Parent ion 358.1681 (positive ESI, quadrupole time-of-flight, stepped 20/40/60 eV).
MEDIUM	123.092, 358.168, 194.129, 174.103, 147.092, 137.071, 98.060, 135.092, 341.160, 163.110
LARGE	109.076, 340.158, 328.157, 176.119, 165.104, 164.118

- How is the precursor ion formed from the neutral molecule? [M+H]+
- Enter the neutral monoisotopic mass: 357.1601
- Which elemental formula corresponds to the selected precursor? C18H21FN5O2+
- Which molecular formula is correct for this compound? C18H20FN5O2
- Anyone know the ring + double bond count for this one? 11
- Which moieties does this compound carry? secondary amine; benzene ring; pyrazole; aryl fluoride
- Structure, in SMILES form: Fc1ccccc1-c1noc(CNC2CCOC2c2cn(C)nc2C)n1
